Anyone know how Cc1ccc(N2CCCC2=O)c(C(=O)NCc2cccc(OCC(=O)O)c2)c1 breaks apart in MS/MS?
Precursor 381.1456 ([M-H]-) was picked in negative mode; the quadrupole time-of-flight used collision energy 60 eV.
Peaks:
DOMINANT (>30%): 120.0459 [C7H6NO-] 148.0402 [C8H6NO2-] 159.0563 [C9H7N2O-] 172.0770 [C11H10NO-]. INTERMEDIATE (5-30%): 93.0347 [C6H5O-] 106.0425 [C7H6O-] 106.0663 [C7H8N-] 118.0291 [C7H4NO-] 146.0976 [C10H12N-] 156.0826 [C11H10N-] 197.0728 [C12H9N2O-] 199.0879 [C12H11N2O-] 263.0835 [C16H11N2O2-]. MINOR (<5%): 131.0623 [C8H7N2-] 144.0823 [C10H10N-] 145.0528 158.0615 [C10H8NO-] 174.0921 [C11H12NO-] 265.0952.
